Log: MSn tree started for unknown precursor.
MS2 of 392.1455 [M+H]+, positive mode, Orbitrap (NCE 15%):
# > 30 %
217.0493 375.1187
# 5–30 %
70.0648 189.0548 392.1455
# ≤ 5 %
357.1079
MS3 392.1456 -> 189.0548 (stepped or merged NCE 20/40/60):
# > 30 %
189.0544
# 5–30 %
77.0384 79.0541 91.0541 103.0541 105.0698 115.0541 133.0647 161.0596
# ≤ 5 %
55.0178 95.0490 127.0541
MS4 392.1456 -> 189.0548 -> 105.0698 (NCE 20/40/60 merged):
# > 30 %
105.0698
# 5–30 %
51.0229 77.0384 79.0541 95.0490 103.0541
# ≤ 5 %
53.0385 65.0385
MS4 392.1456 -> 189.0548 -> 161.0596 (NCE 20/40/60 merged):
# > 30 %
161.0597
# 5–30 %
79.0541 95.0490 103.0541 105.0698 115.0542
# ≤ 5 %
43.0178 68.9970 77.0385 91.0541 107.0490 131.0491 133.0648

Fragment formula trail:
C18H22N3O7+ -(C7H13N3O4)-> C11H9O3+ -(CO)-> C10H9O2+
1. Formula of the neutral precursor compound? C18H21N3O7
2. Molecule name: EiM07-20341
3. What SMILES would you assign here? Cc1c(CC(=O)NC(CCCNC(N)=O)C(=O)O)c(=O)oc2cc(O)ccc12
